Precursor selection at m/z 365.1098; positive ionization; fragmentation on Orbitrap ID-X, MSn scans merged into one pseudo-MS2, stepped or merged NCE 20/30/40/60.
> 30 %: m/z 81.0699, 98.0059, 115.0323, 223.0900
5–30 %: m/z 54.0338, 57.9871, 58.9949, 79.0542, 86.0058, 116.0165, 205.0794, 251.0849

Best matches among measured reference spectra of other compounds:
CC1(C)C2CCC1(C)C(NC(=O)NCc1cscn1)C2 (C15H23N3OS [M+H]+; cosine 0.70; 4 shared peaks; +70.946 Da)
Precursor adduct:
[M+H]+
Molecular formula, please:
C16H20N4O2S2
Annotate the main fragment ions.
251.0849 C12H15N2O2S+; 223.0900 C11H15N2OS+; 115.0323 C4H7N2S+; 98.0059 C4H4NS+; 86.0058 C3H4NS+; 81.0699 C6H9+; 79.0542 C6H7+; 54.0338 C3H4N+
In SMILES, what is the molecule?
O=C(NCc1nccs1)C1CCC(C(=O)NCc2nccs2)CC1
